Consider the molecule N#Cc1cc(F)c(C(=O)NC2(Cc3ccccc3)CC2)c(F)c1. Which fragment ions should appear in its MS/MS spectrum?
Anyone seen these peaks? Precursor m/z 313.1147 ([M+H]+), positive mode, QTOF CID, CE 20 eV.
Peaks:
91.055 90
129.071 29
131.086 929
147.105 70
149.097 30
166.011 999
183.037 212
195.037 33
235.068 30
271.069 36
313.116 168
CCS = 169.6
